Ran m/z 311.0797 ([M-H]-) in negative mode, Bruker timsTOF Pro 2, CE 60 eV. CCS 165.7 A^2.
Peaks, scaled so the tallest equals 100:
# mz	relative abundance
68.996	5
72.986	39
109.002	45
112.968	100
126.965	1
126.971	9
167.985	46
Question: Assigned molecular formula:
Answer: C10H15F3N4O2S
Question: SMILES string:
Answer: CC(C)(O)C(C)(C)NC(=O)Nc1nnc(C(F)(F)F)s1
